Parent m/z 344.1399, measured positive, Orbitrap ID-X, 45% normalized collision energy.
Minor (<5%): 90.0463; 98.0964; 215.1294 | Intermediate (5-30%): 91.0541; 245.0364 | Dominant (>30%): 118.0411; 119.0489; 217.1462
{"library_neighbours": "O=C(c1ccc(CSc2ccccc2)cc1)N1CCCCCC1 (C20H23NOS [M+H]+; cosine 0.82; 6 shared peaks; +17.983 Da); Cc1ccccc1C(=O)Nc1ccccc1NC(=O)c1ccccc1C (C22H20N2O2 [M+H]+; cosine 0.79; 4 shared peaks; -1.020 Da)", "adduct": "[M+H]+", "candidate_formulas": "C11H26N3O5PS (-1.3 ppm), C13H21N5O4S (+3.5 ppm), C20H22ClNO2 (-3.7 ppm), C11H23F2N5OS2 (+4.1 ppm); 31 CHNOPSFCl formulas within 5 ppm", "formula": "C20H22ClNO2", "fragments": "245.0364 C14H10ClO2+, 217.1462 C14H19NO+, 119.0489 C8H7O+", "diagnostic_ions": "91.0541 = benzyl/tropylium", "smiles": "C(=O)(c1cccc(COc2ccccc2Cl)c1)N1CCCCC1C"}
